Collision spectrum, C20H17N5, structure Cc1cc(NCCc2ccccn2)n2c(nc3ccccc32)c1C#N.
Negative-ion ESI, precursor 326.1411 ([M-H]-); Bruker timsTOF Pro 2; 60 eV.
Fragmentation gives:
```
92.0506 [70] [C6H6N-]
156.0566 [53]
180.0575 [7]
193.0632 [18] [C12H7N3-]
206.0728 [41] [C13H8N3-]
219.0688 [6] [C13H7N4-]
232.0750 [6] [C14H8N4-]
233.0834 [100] [C14H9N4-]
```
CCS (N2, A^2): 181.7
